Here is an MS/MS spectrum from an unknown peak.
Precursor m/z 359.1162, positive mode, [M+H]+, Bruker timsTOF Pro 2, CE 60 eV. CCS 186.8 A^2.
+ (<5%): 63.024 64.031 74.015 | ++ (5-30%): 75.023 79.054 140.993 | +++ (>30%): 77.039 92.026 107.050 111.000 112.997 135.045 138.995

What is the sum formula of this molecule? C19H19ClN2O3
Structural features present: amide, methoxy, benzene ring, piperazine, aryl chloride
Structure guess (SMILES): c1(C(=O)N2CCN(C(=O)c3ccccc3Cl)CC2)cccc(OC)c1
